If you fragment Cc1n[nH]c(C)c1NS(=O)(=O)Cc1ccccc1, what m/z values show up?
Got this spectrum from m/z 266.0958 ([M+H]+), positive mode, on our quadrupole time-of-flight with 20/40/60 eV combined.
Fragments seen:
70.0532 = 38
91.0547 = 37 (C7H7+)
110.0717 = 9 (C5H8N3+)
111.0796 = 100
158.0385 = 33 (C5H8N3OS+)
185.1079 = 4
202.1342 = 9
266.0962 = 98 (C12H16N3O2S+)
CCS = 161.4
